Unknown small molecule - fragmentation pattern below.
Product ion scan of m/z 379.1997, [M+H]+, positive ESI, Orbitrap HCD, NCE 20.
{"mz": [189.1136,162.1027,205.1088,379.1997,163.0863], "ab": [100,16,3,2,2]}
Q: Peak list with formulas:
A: 189.1136 C10H13N4+; 162.1027 C9H12N3+
Q: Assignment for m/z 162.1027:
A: C9H12N3+
Q: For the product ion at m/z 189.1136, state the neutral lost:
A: C9H10N4O
Q: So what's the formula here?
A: C19H22N8O
Q: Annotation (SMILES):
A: Cc1ccc(-c2nnn(CC(=O)NC3CCCN(c4cccnn4)C3)n2)cc1
